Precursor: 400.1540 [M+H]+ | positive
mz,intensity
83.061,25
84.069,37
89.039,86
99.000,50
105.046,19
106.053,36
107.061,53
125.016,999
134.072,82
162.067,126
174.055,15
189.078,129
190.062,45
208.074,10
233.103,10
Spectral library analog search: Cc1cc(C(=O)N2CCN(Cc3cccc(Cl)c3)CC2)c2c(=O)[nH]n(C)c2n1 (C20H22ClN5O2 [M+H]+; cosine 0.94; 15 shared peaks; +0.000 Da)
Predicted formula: C20H22ClN5O2
Assign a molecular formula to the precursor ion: C20H23ClN5O2+
What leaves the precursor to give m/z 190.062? C11H15ClN2
Which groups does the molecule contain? amide; tertiary amine; benzene ring; pyridine; piperazine; pyrazole; aryl chloride
Title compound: 4-{4-[(2-chlorophenyl)methyl]piperazine-1-carbonyl}-1,6-dimethyl-1H,2H,3H-pyrazolo[3,4-b]pyridin-3-one
Suggested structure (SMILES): Cc1cc(C(=O)N2CCN(Cc3ccccc3Cl)CC2)c2c(=O)[nH]n(C)c2n1
Instrument: Bruker timsTOF Pro 2
Energy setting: 60 eV
CCS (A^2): 192.9
